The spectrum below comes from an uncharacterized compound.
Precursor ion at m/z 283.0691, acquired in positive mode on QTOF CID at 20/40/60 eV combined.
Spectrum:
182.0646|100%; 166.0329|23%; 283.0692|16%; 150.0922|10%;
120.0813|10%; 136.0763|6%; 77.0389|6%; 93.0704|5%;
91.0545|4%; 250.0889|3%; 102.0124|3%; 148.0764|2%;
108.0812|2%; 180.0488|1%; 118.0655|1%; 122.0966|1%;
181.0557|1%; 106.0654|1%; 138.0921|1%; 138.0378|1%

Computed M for [M+H]+: 283.0691 - 1.0073 = 282.0618
A 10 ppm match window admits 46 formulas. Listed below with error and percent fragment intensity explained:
C11H14N4OS2 +3.3 ppm, 100%
C8H12F2N4O3S +7.1 ppm, 100%
C13H12F2N2OS -7.2 ppm, 100%
Fragment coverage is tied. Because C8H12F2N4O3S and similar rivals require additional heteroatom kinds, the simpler C11H14N4OS2 is chosen (+3.3 ppm; RDBE 7).
Diagnostic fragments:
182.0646 C9H12NOS+, loss of C2H3N3S
166.0329 C8H8NOS+, loss of C3H7N3S
150.0922 C9H12NO+, loss of C2H3N3S2
136.0763 C8H10NO+, loss of C3H5N3S2
120.0813 C8H10N+, loss of C3H5N3OS2
91.0545 C7H7+, loss of C4H8N4OS2
Everything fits COc1c(C)cnc(CSc2nnc(N)s2)c1C, a C11H14N4OS2 molecule.
